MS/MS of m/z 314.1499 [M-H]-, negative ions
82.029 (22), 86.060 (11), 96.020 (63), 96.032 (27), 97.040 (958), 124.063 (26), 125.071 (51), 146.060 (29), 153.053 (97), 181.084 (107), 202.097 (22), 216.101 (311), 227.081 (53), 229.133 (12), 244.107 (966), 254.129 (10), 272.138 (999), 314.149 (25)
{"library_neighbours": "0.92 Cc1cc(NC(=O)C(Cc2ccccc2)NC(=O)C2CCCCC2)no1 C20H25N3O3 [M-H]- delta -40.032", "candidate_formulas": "C9H25N5O5S (-1.5 ppm), C17H24ClF2N (+2.0 ppm), C17H21N3O3 (-3.5 ppm); 17 CHNOPSFCl formulas within 5 ppm", "formula": "C17H21N3O3", "fragments": "272.138 C15H18N3O2-, 244.107 C13H14N3O2-, 97.040 C4H5N2O-", "groups": "amide, benzene ring", "smiles": "c1c(NC(=O)C(Cc2ccccc2)NC(=O)C(C)C)noc1C", "instrument": "Orbitrap ID-X", "collision_energy": "20% (normalized)"}
